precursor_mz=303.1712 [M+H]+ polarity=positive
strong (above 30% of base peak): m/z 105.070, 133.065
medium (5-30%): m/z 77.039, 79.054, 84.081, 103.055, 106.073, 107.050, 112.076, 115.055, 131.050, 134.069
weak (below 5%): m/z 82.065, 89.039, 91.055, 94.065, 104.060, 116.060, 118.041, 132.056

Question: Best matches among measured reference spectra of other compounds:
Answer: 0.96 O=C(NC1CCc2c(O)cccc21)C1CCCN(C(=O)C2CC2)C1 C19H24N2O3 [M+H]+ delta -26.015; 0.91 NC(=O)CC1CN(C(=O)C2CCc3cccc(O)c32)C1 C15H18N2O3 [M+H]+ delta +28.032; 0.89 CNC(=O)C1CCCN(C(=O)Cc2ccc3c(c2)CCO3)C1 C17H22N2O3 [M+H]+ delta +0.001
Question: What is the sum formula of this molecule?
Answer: C17H22N2O3
Question: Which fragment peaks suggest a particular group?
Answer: 84.081 = tetrahydropyridinium (piperidine type); 77.039 = phenyl
Question: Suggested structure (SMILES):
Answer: O=C(C1CCc2cccc(O)c21)N1CCC(C(=O)NC)CC1
Question: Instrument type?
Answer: Bruker timsTOF Pro 2
Question: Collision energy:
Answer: 60 eV
Question: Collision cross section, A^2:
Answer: 170.8
